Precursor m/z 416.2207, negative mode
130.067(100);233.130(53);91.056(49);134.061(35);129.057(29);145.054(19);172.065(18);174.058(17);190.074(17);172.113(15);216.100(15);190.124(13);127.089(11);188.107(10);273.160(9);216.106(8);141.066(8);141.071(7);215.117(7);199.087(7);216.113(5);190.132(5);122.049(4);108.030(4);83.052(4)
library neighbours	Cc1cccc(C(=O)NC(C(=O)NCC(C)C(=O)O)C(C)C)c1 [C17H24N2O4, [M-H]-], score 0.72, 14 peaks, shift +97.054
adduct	[M-H]-
formula	C22H31N3O5
groups	carboxylic acid; amide; lactam; benzene ring
smiles	Cc1ccc(C(=O)NC(C(=O)NC2CCN(C(C(=O)O)C(C)C)C2=O)C(C)C)cc1
instrument	Bruker timsTOF Pro 2
collision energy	60 eV
ccs	202.4
